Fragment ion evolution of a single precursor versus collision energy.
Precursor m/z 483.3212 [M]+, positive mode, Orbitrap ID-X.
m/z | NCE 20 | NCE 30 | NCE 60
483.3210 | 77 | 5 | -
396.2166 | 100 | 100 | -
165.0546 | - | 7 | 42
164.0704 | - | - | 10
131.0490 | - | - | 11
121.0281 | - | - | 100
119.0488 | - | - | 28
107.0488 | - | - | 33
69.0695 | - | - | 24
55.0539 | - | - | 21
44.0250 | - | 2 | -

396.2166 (C24H30NO4+) rules the low-energy spectrum, and 121.0281 (C7H5O2+) rules the high-energy one.
State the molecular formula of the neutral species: C29H43N2O4+
Which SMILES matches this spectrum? CCCCCCCCOc1ccccc1C(=O)Nc1ccc(C(=O)OCC[N+](C)(CC)CC)cc1
What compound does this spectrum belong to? Otilonium
